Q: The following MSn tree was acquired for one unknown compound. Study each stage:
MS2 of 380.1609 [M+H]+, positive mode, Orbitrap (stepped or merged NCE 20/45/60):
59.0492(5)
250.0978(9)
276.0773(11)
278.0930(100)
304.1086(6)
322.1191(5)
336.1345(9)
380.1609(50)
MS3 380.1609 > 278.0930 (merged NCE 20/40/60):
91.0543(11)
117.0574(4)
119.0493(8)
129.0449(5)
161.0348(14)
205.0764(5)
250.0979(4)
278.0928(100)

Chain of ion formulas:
C21H22N3O4+ -(C5H10O2)-> C16H12N3O2+
FORMULA: C21H21N3O4
CLASS: Diazanaphthalenes / Benzodiazines
SMILES: C#Cc1cccc(Nc2ncnc3cc(OCCOC)c(OCCO)cc23)c1
